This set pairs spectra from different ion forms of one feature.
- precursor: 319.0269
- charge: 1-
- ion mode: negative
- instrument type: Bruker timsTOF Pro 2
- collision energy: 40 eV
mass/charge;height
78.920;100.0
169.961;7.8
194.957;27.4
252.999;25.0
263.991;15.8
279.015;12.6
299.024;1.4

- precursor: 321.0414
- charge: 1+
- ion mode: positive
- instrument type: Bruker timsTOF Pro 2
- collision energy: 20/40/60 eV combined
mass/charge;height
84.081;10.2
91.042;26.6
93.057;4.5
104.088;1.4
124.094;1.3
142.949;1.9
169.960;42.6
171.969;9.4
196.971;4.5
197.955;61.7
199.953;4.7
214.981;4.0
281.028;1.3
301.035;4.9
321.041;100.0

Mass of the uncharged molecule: 320.0342 from 319.0269 as [M-H]-, 320.0341 from 321.0414 as [M+H]+.
Deduce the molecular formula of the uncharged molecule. C12H15BrF2N2O. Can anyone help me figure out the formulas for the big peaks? from the [M+H]+ precursor, 301.035 C12H15BrFN2O+, 197.955 C7H5BrNO+, 169.960 C6H5BrN+, 91.042 C6H5N+, 84.081 C5H10N+. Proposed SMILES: Cc1c(Br)cncc1C(=O)NC(C)(C)C(C)(F)F. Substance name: 5-bromo-N-(3,3-difluoro-2-methylbutan-2-yl)-4-methylpyridine-3-carboxamide.
